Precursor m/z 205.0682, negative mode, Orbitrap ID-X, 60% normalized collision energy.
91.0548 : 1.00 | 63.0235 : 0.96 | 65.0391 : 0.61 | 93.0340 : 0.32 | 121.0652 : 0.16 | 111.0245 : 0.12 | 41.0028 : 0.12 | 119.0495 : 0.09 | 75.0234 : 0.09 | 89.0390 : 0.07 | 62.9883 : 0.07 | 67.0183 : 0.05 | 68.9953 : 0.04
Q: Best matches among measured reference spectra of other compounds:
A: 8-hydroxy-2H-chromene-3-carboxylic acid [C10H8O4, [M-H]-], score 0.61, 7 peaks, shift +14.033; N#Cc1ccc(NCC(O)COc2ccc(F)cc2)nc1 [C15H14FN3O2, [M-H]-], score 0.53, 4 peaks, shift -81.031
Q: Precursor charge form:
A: [M-H]-
Q: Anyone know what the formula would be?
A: C9H12F2O3
Q: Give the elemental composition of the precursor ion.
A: C9H11F2O3-
Q: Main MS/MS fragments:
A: 91.0548 C7H7-, 65.0391 C5H5-, 63.0235 C5H3-
Q: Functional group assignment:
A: carboxylic acid
Q: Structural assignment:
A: O=C(O)C1(C2CCOCC2)CC1(F)F
